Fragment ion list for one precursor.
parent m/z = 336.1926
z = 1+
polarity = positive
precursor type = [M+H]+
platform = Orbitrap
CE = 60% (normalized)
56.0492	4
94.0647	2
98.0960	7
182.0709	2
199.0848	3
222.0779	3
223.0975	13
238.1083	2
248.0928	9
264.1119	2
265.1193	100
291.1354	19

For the [M+H]+ case the neutral comes to 336.1926 - 1.0073 = 335.1853 Da.
Entry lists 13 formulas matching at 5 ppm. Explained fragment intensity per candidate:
C14H26FN3O5 -1.0 ppm, 97%
C10H22F5N7 -1.1 ppm, 96%
C18H21N7 -1.6 ppm, 98%
The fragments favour C18H21N7 (-1.6 ppm; RDBE 12).
Sub-formulas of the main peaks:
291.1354 C16H15N6+, loss of dimethylamine or ethylamine (C2H7N)
265.1193 C14H13N6+, loss of C4H9N
248.0928 C14H10N5+, loss of C4H12N2
222.0779 C12H8N5+, loss of C6H14N2
98.0960 C6H12N+, loss of C12H10N6
56.0492 C3H6N+, loss of C15H16N6
Here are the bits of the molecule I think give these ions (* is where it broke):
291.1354 *CCN(CC*)c1nc(Nc2ccccc2)c2nccnc2n1
222.0779 *c1nc(Nc2ccccc2)c2nccnc2n1
98.0960 *CCN(CC)CC*
Formula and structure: C18H21N7; CCN1CCN(c2nc(Nc3ccccc3)c3nccnc3n2)CC1
